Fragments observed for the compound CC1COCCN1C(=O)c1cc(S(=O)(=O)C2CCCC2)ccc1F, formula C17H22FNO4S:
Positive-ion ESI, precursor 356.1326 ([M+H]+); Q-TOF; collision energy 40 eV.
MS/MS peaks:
122.017	20
165.058	2
186.986	100
230.027	2
255.049	27
CCS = 185.1
